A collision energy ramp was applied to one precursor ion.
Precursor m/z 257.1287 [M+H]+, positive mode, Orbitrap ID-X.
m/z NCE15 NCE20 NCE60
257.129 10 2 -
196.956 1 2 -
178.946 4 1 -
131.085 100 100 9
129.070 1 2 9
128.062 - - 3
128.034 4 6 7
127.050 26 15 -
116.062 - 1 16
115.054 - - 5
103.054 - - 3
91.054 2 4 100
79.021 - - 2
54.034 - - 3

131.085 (C10H11+) dominates at low energy and 91.054 (C7H7+) at high energy.
State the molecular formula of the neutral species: C15H16N2O2
Connectivity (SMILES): Cc1nc(C(=O)NC2CC(c3ccccc3)C2)co1
